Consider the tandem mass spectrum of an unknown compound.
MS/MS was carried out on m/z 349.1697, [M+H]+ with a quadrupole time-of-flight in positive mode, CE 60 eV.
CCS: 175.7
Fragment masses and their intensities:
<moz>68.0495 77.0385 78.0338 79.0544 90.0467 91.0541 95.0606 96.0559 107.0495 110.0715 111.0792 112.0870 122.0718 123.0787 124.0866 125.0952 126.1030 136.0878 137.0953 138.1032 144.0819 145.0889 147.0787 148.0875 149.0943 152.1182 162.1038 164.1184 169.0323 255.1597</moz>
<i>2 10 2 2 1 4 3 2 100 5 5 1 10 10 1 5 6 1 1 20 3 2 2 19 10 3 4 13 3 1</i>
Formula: C17H24N4O2S
Groups: secondary amine; benzene ring
Smiles: CC(C)c1nc2n(n1)CC(NCc1ccc(S(C)(=O)=O)cc1)CC2
